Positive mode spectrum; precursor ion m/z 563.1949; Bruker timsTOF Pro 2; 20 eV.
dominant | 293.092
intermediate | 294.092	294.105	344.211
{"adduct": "[2M+Na]+", "formula": "C12H18N2O3S", "rdbe": "5"}
